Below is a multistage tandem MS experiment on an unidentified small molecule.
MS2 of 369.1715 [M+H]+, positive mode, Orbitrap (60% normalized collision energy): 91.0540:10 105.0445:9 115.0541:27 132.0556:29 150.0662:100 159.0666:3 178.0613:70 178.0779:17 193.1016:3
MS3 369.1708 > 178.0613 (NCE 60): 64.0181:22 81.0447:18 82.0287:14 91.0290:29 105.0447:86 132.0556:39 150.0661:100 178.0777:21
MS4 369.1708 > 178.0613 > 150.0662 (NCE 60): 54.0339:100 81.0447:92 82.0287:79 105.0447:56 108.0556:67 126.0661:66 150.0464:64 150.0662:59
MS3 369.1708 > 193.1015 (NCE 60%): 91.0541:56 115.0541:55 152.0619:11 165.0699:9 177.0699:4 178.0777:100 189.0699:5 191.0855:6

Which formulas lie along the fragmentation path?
C23H21N4O+ -(C8H8N4O)-> C15H13+
{"formula": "C23H20N4O", "smiles": "Cc1nc2nccc(C(=O)N3CCc4ccccc4C3c3ccccc3)c2[nH]1"}
